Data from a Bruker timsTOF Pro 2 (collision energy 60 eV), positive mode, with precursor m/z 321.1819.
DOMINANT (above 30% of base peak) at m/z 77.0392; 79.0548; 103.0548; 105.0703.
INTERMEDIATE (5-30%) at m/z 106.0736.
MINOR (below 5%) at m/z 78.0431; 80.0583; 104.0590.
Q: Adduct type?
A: [M+H]+
Q: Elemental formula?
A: C17H24N2O4
Q: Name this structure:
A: (2S,5S)-1-{[3-(methoxymethyl)phenyl]methyl}-5-(methylcarbamoyl)piperidine-2-carboxylic acid
Q: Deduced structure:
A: CNC(=O)C1CCC(C(=O)O)N(Cc2cccc(COC)c2)C1
